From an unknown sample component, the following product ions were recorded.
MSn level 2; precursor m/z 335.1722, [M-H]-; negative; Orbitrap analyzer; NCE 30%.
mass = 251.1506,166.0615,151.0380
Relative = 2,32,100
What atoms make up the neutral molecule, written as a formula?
C16H24N4O4
Molecular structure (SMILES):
COc1ncc(NC(=O)NC2CC(C)(C)OC2(C)C)cc1C(N)=O
